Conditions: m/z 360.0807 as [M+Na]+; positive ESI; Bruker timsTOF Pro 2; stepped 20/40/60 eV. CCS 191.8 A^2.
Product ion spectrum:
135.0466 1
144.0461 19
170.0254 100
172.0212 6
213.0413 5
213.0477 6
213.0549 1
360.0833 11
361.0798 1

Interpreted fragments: 172.0212 C10H6NS+; 170.0254 C5H9NNaO2S+; 144.0461 C4H11NNaOS+
Mass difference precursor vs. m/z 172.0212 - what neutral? C5H13N2NaO2S
Best-fit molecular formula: C15H19N3O2S2
How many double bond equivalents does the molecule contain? 8
Which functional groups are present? urea; benzene ring; thiazole
Structure, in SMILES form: Cc1nc(NC(=O)NC(C)CS(C)=O)sc1-c1ccccc1
